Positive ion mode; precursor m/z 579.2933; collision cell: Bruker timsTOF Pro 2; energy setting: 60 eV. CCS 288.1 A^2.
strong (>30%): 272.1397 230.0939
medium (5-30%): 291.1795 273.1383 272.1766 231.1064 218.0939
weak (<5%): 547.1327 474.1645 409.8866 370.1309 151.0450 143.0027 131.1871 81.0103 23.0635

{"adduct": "[2M+H]+", "formula": "C15H19N3O3", "precursor_ion": "C30H39N6O6+", "fragments": "272.1397 C15H18N3O2+; 230.0939 C12H12N3O2+; 218.0939 C11H12N3O2+", "smiles": "NC12CCC1CN(C(=O)c1coc3c1C(=O)NCCC3)C2"}
